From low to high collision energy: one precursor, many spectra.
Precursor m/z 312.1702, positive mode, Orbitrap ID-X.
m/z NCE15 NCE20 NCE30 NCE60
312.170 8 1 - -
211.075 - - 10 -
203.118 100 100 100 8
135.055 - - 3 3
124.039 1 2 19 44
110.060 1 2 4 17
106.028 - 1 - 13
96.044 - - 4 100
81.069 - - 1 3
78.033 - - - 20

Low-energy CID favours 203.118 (C12H15N2O+), whereas high-energy CID favours 96.044 (C5H6NO+).
{"adduct": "[M+H]+", "formula": "C18H21N3O2", "smiles": "Cc1cc(OCC2CCN(C(=O)c3ccccn3)CC2)ccn1"}
